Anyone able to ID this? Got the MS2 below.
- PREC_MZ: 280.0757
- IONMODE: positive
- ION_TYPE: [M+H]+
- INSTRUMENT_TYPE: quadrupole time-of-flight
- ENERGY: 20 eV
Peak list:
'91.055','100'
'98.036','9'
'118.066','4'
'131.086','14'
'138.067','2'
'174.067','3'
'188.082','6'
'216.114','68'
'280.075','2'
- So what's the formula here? C12H13N3O3S
- Structure, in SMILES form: C=CCn1c(S(=O)(=O)Cc2ccccc2)n[nH]c1=O
